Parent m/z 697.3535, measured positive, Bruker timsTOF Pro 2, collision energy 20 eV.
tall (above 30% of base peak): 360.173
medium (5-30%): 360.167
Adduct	[2M+Na]+
Formula	C17H27N3O2S
Precursor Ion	C34H54N6NaO4S2+
